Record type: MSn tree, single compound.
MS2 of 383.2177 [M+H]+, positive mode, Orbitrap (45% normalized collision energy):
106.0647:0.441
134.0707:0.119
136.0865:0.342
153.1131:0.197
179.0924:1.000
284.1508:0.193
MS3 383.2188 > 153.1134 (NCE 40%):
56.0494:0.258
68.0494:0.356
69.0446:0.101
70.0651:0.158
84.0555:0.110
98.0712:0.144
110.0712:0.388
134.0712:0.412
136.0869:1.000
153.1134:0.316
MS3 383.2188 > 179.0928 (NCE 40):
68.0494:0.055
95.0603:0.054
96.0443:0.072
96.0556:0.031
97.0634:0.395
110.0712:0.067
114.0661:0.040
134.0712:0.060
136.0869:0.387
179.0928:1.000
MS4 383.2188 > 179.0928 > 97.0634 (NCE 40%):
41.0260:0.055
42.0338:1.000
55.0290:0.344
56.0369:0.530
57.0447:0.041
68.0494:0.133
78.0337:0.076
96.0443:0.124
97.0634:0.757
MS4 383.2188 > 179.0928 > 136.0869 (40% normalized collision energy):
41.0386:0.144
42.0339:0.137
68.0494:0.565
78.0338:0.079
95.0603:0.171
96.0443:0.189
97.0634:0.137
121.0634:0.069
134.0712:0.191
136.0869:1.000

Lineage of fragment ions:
C20H27N6O2+ -(C13H14N2O2)-> C7H13N4+
C20H27N6O2+ -(C12H16N2O)-> C8H11N4O+ -(C4H4NO)-> C4H7N3+
C20H27N6O2+ -(C12H16N2O)-> C8H11N4O+ -(CHNO)-> C7H10N3+
1. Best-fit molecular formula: C20H26N6O2
2. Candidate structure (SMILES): Cc1nnc2n1CC(NC(=O)Nc1cccc(CN3CCCCC3=O)c1)CC2
